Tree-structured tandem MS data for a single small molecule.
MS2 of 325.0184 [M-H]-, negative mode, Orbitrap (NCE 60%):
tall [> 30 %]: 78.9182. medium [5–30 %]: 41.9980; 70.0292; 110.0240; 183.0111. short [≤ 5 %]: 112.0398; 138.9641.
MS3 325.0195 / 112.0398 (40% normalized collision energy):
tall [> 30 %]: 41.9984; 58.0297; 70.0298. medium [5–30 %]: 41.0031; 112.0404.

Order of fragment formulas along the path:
C13H14BrN2O3-, minus C8H8BrNO gives C5H6NO2-
Q: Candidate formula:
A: C13H15BrN2O3
Q: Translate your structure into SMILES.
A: COc1cc(Br)cc(CNC(=O)C2CC2C(N)=O)c1
